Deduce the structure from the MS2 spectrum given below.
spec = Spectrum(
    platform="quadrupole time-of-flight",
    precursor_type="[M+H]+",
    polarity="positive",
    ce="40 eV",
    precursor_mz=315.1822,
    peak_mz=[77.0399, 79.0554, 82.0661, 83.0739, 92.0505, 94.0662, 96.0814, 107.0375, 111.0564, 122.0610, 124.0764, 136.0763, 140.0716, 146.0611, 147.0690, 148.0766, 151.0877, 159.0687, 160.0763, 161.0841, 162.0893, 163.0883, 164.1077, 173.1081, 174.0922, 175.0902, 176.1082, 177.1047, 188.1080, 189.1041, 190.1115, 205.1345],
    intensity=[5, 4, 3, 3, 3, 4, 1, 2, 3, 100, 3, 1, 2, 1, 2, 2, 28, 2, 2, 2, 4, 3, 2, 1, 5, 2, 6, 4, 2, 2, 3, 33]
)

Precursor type [M+H]+; M(neutral) = 315.1822 - 1.0073 = 314.1749 Da.
Taking C17H22N4O2 from the 28 candidates at 10 ppm (+2.1 ppm error, RDBE 9).
Formulas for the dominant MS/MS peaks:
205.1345 C12H17N2O+, loss of C5H6N2O
177.1047 C10H13N2O+, loss of C7H10N2O
176.1082 C11H14NO+, loss of C6H9N3O
174.0922 C11H12NO+, loss of C6H11N3O
151.0877 C8H11N2O+, loss of C9H12N2O
122.0610 C7H8NO+, loss of C10H15N3O
94.0662 C6H8N+, loss of C11H15N3O2
79.0554 C6H7+, loss of C11H16N4O2
77.0399 C6H5+, loss of C11H18N4O2
Substructures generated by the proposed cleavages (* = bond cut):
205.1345 *C1CCN(Cc2cccc(OC)n2)CC1
122.0610 *Cc1cccc(OC)n1
Everything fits N1(Cc2cccc(OC)n2)CCC(Oc2ncc(C)cn2)CC1, a C17H22N4O2 molecule.
